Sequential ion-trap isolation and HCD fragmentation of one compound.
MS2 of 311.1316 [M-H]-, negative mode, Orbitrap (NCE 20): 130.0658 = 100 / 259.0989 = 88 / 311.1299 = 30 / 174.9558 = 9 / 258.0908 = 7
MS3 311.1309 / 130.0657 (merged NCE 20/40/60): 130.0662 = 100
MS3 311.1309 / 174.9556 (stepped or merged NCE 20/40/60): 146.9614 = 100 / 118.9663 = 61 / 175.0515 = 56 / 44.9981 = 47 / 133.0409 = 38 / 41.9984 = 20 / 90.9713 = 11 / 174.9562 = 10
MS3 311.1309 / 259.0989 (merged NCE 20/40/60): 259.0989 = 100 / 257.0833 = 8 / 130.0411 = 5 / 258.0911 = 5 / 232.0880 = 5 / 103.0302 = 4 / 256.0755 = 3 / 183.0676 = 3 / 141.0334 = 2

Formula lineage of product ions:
C17H16FN4O-, minus C8H8FN3O gives C9H8N-
C17H16FN4O-, minus CH5FO gives C16H11N4-
Question: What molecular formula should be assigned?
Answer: C17H17FN4O
Question: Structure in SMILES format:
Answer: COC(C)(CNc1ncnc2ncccc12)c1ccccc1F
